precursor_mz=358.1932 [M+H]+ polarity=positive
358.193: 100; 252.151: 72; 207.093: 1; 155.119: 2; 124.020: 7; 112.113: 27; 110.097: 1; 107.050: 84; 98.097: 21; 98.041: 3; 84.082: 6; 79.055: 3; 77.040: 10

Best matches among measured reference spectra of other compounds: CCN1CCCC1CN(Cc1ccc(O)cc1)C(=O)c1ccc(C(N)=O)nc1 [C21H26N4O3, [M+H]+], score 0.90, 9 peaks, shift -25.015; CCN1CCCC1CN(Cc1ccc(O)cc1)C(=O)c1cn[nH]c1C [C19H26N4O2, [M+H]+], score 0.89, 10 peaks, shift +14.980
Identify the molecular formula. C20H24FN3O2
Which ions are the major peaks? 252.151 C13H19FN3O+; 124.020 C6H3FNO+; 112.113 C7H14N+; 98.097 C6H12N+; 98.041 C5H5FN+; 84.082 C5H10N+
Record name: N-[(1-ethylpyrrolidin-2-yl)methyl]-3-fluoro-N-[(4-hydroxyphenyl)methyl]pyridine-4-carboxamide
Resolved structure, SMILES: CCN1CCCC1CN(Cc1ccc(O)cc1)C(=O)c1ccncc1F
Which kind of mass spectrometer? Bruker timsTOF Pro 2
CE: 20/40/60 eV combined
Collision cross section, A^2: 183.2
